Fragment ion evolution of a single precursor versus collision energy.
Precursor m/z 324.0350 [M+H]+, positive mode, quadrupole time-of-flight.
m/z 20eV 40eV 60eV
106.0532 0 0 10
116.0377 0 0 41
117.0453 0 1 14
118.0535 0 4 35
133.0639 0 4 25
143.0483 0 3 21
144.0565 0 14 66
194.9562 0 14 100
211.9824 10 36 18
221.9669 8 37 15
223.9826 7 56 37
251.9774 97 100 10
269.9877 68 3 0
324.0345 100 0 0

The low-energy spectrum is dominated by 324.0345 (C13H15BrN3O2+), the high-energy spectrum by 194.9562 (C7H4BrN2+).
1. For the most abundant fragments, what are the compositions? 269.9877 C9H9BrN3O2+; 251.9774 C9H7BrN3O+; 223.9826 C8H7BrN3+; 221.9669 C8H5BrN3+; 211.9824 C7H7BrN3+; 194.9562 C7H4BrN2+; 144.0565 C8H6N3+; 118.0535 C7H6N2+
2. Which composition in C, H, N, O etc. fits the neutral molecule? C13H14BrN3O2
3. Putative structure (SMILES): O=C(COCC1CC1)Nc1ncc2[nH]ccc2c1Br
4. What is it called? N-{4-bromo-1H-pyrrolo[2,3-c]pyridin-5-yl}-2-(cyclopropylmethoxy)acetamide
